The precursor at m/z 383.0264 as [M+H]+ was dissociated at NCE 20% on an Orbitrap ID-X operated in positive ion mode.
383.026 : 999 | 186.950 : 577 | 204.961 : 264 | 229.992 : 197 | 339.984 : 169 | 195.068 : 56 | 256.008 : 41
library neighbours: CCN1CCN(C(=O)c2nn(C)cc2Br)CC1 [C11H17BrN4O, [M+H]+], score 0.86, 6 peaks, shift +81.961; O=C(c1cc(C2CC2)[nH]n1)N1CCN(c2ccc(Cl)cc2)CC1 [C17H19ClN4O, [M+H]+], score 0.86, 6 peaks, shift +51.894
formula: C15H16BrClN4O
fragments: 339.984 C13H12BrClN3O+; 256.008 C9H11BrN3O+; 229.992 C7H9BrN3O+; 195.068 C10H12ClN2+; 186.950 C5H4BrN2O+
smiles: Cn1cc(Br)c(C(=O)N2CCN(c3cccc(Cl)c3)CC2)n1
